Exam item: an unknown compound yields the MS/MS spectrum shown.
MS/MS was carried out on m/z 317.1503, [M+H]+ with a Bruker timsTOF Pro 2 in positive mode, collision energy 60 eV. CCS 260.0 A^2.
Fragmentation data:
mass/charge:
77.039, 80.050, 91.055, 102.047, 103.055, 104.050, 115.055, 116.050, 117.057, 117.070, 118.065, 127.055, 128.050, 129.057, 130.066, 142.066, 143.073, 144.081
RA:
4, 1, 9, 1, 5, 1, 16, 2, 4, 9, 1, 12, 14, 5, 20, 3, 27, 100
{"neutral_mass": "316.1423", "precursor_ion": "C17H21N2O4+", "fragments": "144.081 C10H10N+, 143.073 C10H9N+, 130.066 C9H8N+, 129.057 C9H7N+, 128.050 C9H6N+, 127.055 C10H7+, 115.055 C9H7+, 77.039 C6H5+", "formula": "C17H20N2O4", "groups": "carboxylic acid, amide, alcohol, benzene ring, indole, piperidine", "smiles": "Cc1cc2ccccc2n1CC(=O)N1CCC(O)(C(=O)O)CC1"}
